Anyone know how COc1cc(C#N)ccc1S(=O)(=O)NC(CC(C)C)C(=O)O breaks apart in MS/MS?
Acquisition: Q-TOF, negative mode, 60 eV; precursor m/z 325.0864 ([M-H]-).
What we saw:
(77.9661 194) = NO2S-
(102.0357 999) = C7H4N-
(118.0292 40) = C7H4NO-
(132.0330 621)
(133.0163 28)
Collision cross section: 172.1
